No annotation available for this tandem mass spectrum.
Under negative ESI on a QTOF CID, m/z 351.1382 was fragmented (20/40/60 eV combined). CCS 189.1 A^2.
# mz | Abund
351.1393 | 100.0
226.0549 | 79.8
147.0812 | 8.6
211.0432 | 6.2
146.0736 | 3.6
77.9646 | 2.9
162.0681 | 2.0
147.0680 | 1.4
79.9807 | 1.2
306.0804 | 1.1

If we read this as [M-H]-, the neutral should be 351.1382 + 1.0073 = 352.1455 Da.
10 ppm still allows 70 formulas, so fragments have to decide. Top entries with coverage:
C17H24N2O4S -0.6 ppm, 100%
C11H25N6O3PS +2.4 ppm, 100%
C10H21FN8O3S +3.8 ppm, 100%
Coverage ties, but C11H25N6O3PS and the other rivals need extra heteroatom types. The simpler C17H24N2O4S is right (-0.6 ppm; RDBE 7).
Assign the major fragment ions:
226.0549 C10H12NO3S-, loss of C7H11NO
211.0432 C10H11O3S-, loss of C7H12N2O
147.0812 C10H11O-, loss of C7H12N2O3S
146.0736 C10H10O-, loss of C7H13N2O3S
Observed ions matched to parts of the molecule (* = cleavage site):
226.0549 *NS(=O)(=O)c1ccc2c(c1)CC(C)(C)O2
211.0432 *S(=O)(=O)c1ccc2c(c1)CC(C)(C)O2
147.0812 *c1ccc2c(c1)CC(C)(C)O2
146.0736 *c1ccc2c(c1)CC(C)(C)O2
Answer: N-(2,2-dimethyl-6-oxopiperidin-3-yl)-2,2-dimethyl-2,3-dihydro-1-benzofuran-5-sulfonamide; C17H24N2O4S; CC1(C)Cc2cc(S(=O)(=O)NC3CCC(=O)NC3(C)C)ccc2O1
